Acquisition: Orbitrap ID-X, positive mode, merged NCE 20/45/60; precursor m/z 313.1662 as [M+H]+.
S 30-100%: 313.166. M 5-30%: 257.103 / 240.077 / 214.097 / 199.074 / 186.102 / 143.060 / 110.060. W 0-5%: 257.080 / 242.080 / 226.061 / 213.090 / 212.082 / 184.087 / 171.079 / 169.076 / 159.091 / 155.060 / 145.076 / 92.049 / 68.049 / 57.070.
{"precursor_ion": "C17H21N4O2+", "fragments": "257.103 C13H13N4O2+; 214.097 C12H12N3O+; 186.102 C11H12N3+", "diagnostic_ions": "57.070 = butyl cation", "formula": "C17H20N4O2", "smiles": "Cn1c(C(=O)NC(C)CC)cc2c(=O)n3cccc(C)c3nc21"}
